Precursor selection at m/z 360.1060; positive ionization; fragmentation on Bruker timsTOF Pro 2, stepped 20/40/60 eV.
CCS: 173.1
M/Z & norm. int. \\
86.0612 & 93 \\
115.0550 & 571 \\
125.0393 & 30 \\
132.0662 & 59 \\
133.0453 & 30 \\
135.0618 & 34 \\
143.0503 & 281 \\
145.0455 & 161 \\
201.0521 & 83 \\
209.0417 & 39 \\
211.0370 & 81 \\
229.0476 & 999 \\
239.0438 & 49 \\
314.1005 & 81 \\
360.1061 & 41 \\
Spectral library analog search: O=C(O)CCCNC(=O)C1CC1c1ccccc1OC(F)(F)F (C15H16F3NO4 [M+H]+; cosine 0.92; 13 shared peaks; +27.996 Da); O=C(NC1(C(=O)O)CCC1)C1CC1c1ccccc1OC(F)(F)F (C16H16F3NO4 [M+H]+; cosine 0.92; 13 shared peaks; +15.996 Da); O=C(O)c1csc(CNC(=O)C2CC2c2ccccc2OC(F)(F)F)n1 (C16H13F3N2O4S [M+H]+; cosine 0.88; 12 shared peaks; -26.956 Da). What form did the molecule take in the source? [M+H]+. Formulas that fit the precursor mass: C13H19FN5O2PS (+1.7 ppm), C16H16F3NO5 (+1.9 ppm), C11H23ClN3O6P (-7.2 ppm); 97 CHNOPSFCl formulas within 10 ppm. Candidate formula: C16H16F3NO5. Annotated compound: 4-{2-[2-(trifluoromethoxy)phenyl]cyclopropanecarbonyl}morpholine-3-carboxylic acid. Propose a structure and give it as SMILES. O=C(O)C1COCCN1C(=O)C1CC1c1ccccc1OC(F)(F)F.
